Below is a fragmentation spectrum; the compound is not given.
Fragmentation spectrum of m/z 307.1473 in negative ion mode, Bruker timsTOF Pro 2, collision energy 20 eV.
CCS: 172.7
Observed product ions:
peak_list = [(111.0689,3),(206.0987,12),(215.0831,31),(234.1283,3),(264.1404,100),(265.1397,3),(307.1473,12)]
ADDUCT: [M-H]-
NEUTRAL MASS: 308.1536
PRECURSOR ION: C16H20FN2O3-
FRAGMENTS: 264.1404 C15H19FNO2-, 215.0831 C12H11N2O2-, 206.0987 C12H13FNO-, 111.0689 C6H9NO-
NEUTRAL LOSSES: CHNO (isocyanic acid) to 264.1404
FORMULA: C16H21FN2O3
RDBE: 7
GROUPS: amide; benzene ring; aryl fluoride
SMILES: CCC1CC(C(=O)NC(C(N)=O)c2ccc(F)cc2)CCO1
